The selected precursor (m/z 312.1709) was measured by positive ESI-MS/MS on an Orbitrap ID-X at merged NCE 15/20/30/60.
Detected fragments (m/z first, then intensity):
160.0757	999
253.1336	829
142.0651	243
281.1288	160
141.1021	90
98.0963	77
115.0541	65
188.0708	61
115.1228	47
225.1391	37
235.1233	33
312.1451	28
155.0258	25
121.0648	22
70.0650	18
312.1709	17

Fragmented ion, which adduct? [M+H]+
Neutral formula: C18H21N3O2
SMILES: CNC(=O)C1(NC(=O)c2cc(C)c3ccccc3n2)CCCC1
